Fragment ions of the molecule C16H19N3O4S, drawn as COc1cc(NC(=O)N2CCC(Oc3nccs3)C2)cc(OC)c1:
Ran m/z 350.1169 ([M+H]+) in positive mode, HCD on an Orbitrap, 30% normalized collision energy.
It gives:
STRONG (> 30 %) | 70.065 [C4H8N+]
MEDIUM (5–30 %) | 180.065 [C9H10NO3+], 249.124 [C13H17N2O3+]
WEAK (≤ 5 %) | 161.071 [C9H9N2O+], 171.058, 197.038 [C8H9N2O2S+]
